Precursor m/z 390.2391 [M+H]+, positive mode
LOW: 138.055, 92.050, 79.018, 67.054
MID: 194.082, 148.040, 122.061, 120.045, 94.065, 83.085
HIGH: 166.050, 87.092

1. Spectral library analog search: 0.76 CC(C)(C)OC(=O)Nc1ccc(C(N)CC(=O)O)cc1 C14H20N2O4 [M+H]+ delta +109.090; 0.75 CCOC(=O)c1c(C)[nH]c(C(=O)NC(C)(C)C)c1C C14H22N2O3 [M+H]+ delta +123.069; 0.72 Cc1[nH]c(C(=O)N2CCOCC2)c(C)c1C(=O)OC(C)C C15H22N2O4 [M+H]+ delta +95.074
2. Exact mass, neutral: 389.2315
3. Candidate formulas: C21H31N3O4 (+0.9 ppm), C18H35N3O4S (-7.7 ppm), C13H32FN5O7 (+8.3 ppm), C26H31NO2 (-9.4 ppm); 41 CHNOPSFCl formulas within 10 ppm
4. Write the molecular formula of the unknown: C21H31N3O4
5. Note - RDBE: 8
6. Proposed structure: CCOC(=O)c1c(C)[nH]c(C(=O)N2CCN(C(=O)CC3CCCC3)CC2)c1C
7. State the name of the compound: ethyl 5-[4-(2-cyclopentylacetyl)piperazine-1-carbonyl]-2,4-dimethyl-1H-pyrrole-3-carboxylate
8. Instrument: Bruker timsTOF Pro 2
9. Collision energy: 60 eV
10. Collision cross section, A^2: 198.1
